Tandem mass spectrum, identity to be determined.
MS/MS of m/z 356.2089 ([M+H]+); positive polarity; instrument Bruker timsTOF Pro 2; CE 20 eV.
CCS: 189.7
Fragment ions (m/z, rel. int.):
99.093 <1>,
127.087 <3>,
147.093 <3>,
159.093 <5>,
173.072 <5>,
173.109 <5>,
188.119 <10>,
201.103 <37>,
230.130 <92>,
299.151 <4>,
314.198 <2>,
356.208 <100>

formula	C19H25N5O2
smiles	c1ccc(C2C(NCc3nc(CC(C)C)no3)CC(=O)N2C2CC2)cn1
